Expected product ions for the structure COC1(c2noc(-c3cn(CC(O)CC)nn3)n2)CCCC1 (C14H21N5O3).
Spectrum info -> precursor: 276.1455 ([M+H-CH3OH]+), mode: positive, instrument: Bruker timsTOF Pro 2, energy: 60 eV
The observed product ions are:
67.0542 100.0 "C5H7+", 77.0398 74.2, 80.0140 56.3, 68.9974 55.5
94.0660 48.9, 68.0141 47.9, 69.0087 45.3 "C2HN2O+", 107.0615 33.3 "C6H7N2+"
Ion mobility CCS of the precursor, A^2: 178.2
